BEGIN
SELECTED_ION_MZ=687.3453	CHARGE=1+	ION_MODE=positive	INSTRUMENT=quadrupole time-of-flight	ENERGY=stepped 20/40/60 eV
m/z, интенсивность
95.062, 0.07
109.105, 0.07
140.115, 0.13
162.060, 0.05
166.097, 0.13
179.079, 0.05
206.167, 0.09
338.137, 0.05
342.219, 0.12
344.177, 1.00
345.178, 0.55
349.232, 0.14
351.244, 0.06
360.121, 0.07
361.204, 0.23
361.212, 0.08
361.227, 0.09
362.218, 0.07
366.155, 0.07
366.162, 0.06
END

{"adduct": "[2M+H]+", "formula": "C14H25N5O3S", "groups": "sulfonamide; urea; piperidine; pyrazole", "smiles": "CC(C)c1nn(C)cc1NC(=O)NC1CCN(S(C)(=O)=O)CC1"}
